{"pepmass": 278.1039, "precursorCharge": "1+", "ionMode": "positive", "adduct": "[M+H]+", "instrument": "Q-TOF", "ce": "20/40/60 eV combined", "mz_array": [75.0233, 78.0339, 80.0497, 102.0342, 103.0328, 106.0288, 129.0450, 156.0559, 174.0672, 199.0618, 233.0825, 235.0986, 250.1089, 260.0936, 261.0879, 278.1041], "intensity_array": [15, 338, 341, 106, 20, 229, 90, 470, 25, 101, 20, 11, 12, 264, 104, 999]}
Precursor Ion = C15H12N5O+
Fragments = 156.0559 C9H6N3+; 80.0497 C5H6N+; 78.0339 C5H4N+
Formula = C15H11N5O
Rdbe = 13
Groups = amide; pyridine; pyrimidine
Smiles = O=C(Nc1ccc(-c2cncnc2)cn1)c1cccnc1
Name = N-[5-(pyrimidin-5-yl)pyridin-2-yl]pyridine-3-carboxamide
